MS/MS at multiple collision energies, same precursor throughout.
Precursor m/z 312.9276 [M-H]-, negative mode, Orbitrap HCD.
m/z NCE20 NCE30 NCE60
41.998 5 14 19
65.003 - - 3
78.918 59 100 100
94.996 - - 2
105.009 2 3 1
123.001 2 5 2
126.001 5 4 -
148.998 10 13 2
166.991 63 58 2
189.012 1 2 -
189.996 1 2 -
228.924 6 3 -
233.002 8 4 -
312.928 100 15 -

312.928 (C10H6BrN2O3S-) is most intense at low collision energy but is overtaken by 78.918 (Br-) at high collision energy.
Which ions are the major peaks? 166.991 C6H3N2O2S-; 148.998 C6HN2O3-; 78.918 Br-; 41.998 CNO-. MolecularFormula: C10H7BrN2O3S. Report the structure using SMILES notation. O=C(NNC(=O)c1cccs1)c1ccc(Br)o1.
